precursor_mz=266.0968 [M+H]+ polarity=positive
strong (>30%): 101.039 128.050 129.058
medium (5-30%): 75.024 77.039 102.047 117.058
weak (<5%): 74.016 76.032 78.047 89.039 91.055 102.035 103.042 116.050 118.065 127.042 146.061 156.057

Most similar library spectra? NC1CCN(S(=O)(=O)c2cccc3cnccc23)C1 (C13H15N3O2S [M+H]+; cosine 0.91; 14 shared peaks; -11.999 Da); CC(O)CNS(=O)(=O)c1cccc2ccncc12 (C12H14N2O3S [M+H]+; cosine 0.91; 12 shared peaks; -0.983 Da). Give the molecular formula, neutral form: C12H15N3O2S. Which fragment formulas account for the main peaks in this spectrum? 129.058 C9H7N+, 128.050 C9H6N+, 77.039 C6H5+. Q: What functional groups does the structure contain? primary amine; sulfonamide; benzene ring; pyridine. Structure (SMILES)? NCCCNS(=O)(=O)c1cccc2cnccc12. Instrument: Bruker timsTOF Pro 2. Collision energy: 60 eV.
